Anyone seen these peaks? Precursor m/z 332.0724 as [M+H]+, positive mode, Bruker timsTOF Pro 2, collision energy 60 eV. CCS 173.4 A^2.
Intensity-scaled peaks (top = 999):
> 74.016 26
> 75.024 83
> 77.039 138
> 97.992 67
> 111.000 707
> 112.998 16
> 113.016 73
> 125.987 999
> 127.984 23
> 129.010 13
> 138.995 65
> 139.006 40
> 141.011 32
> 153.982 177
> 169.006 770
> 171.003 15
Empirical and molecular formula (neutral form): C14H18ClNO4S. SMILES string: c1(C(=O)NCC2(CS(C)(=O)=O)CC2)ccc(Cl)cc1OC.
